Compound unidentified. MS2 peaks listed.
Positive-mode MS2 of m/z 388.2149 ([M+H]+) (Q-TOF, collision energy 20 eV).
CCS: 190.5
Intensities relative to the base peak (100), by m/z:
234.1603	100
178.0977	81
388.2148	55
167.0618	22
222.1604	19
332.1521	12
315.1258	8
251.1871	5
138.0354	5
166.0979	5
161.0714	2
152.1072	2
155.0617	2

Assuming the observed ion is [M+H]+, M is 388.2149 - 1.0073 = 387.2076 Da.
Accurate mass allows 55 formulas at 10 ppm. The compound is C20H26FN5O2 (+1.5 ppm, 10 rings plus double bonds).
Assign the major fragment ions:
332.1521 C16H19FN5O2+, loss of butene (C4H8)
315.1258 C16H16FN4O2+, loss of C4H11N
251.1871 C13H23N4O+, loss of C7H4FNO
234.1603 C13H20N3O+, loss of C7H7FN2O
222.1604 C12H20N3O+, loss of C8H7FN2O
178.0977 C9H12N3O+, loss of C11H15FN2O
167.0618 C8H8FN2O+, loss of C12H19N3O
166.0979 C8H12N3O+, loss of C12H15FN2O
138.0354 C7H5FNO+, loss of C13H22N4O
Observed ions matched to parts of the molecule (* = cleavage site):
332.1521 *N1C(=O)CC(CNC(=O)Cc2ccc(F)cn2)C1c1cnn(C)c1
315.1258 *C(=O)CC(CNC(=O)Cc1ccc(F)cn1)C(*)c1cnn(C)c1
251.1871 *NCC1CC(=O)N(C(C)(C)C)C1c1cnn(C)c1
234.1603 *CC1CC(=O)N(C(C)(C)C)C1c1cnn(C)c1
The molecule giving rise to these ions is Cn1cc(C2C(CNC(=O)Cc3ccc(F)cn3)CC(=O)N2C(C)(C)C)cn1 (C20H26FN5O2).
